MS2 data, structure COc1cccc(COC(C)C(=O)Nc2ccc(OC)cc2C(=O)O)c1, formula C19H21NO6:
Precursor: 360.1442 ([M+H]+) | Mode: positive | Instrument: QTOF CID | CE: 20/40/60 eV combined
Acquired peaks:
[77.039,40]
[78.047,26]
[91.055,175]
[106.042,25]
[121.066,999]
[204.067,38]
[216.067,29]
[222.077,52]
[270.113,95]
[288.123,32]
[324.125,115]
[342.135,74]
